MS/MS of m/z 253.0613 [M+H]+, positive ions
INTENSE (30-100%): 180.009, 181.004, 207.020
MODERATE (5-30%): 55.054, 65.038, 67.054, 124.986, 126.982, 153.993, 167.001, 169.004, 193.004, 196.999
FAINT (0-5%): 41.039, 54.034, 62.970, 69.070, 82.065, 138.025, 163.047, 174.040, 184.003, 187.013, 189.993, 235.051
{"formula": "C9H11F3N2OS", "groups": "alcohol; piperidine; thiazole; trifluoromethyl", "smiles": "OC1CCCN(c2ncc(C(F)(F)F)s2)C1", "instrument": "Orbitrap ID-X", "collision_energy": "NCE 60%"}
